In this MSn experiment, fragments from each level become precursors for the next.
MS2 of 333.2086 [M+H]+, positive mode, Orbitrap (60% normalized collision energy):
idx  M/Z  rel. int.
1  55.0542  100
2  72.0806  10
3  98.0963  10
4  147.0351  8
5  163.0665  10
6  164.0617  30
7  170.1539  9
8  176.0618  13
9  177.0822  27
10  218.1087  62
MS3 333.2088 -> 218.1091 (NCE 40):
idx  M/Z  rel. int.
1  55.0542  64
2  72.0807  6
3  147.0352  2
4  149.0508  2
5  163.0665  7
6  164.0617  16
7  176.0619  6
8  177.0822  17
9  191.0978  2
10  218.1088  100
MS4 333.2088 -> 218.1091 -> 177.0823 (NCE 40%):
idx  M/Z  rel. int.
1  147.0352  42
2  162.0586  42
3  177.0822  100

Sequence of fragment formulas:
C18H26FN4O+ -(C6H13NO)-> C12H13FN3+ -(C2H3N)-> C10H10FN2+
- State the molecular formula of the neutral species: C18H25FN4O
- Inferred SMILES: CC1CN(C(C)(C)CNc2ncnc3ccc(F)cc23)CC(C)O1
